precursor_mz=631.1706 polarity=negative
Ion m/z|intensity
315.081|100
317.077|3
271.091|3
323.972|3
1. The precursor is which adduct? [2M-H]-
2. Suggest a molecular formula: C16H16N2O3S
3. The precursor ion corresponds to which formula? C32H31N4O6S2-
4. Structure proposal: Cc1ccccc1-c1nc(C(=O)N(CC(=O)O)C2CC2)cs1
5. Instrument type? Bruker timsTOF Pro 2
6. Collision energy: 20 eV
7. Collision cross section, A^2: 238.8
